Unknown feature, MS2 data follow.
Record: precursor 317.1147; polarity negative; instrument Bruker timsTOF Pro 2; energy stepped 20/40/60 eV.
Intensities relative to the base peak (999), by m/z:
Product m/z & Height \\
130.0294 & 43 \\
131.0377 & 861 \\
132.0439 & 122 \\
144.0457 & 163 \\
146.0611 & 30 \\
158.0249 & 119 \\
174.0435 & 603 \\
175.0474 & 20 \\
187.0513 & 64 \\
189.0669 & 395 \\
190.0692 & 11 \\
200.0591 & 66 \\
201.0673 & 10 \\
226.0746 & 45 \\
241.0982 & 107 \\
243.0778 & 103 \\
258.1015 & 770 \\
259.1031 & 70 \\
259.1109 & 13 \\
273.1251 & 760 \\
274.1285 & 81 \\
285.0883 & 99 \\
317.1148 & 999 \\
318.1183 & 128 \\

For [M-H]- the neutral molecule weighs 317.1147 + 1.0073 = 318.1220.
Within 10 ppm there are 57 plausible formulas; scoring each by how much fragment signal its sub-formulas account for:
C9H18N8O3S -0.9 ppm, 69%
C16H18N2O5 +1.3 ppm, 90%
C14H20F2N2O2S +2.0 ppm, 81%
C9H15FN8O4 +6.1 ppm, 72%
Record: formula C16H18N2O5; mass accuracy +1.3 ppm; RDBE 9; chosen by fragment support.
Can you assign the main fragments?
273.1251 C15H17N2O3-, loss of carbon dioxide (CO2)
258.1015 C14H14N2O3-, loss of C2H3O2
189.0669 C10H9N2O2-, loss of C6H8O3
174.0435 C9H6N2O2-, loss of C7H11O3
158.0249 C9H4NO2-, loss of C7H13NO3
144.0457 C9H6NO-, loss of C7H11NO4
131.0377 C8H5NO-, loss of C8H12NO4
Assign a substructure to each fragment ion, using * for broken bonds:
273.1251 *C1(OC)CCN(C(=O)c2cc3cc(OC)ccc3[nH]2)C1
189.0669 *N(*)C(=O)c1cc2cc(OC)ccc2[nH]1
158.0249 *Oc1ccc2[nH]c(C(*)=O)cc2c1
144.0457 *c1cc2cc(OC)ccc2[nH]1
Pretty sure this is 3-methoxy-1-(5-methoxy-1H-indole-2-carbonyl)pyrrolidine-3-carboxylic acid, C16H18N2O5, SMILES COc1ccc2[nH]c(C(=O)N3CCC(OC)(C(=O)O)C3)cc2c1.
